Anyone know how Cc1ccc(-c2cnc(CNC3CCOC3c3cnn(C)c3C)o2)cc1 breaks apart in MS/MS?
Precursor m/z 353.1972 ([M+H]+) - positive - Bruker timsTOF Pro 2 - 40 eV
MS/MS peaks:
117.070,"100"
172.076,"33" (C11H10NO+)
109.076,"13" (C6H9N2+)
137.071,"8" (C7H9N2O+)
181.121,"6"
115.054,"6"
150.103,"5" (C8H12N3+)
165.102,"5" (C9H13N2O+)
119.050,"4"
151.110,"3"
91.054,"3" (C7H7+)
280.145,"3"
Collision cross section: 190.7
